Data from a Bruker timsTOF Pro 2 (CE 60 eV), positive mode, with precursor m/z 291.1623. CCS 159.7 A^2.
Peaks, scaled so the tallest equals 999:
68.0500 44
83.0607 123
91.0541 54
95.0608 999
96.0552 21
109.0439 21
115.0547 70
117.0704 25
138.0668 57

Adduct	[M+H]+
Diagnostic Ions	109.0439 = fluorobenzyl, 91.0541 = benzyl/tropylium
Formula	C15H19FN4O
Smiles	Cc1cc(F)ccc1CCNC(=O)NCc1cnn(C)c1
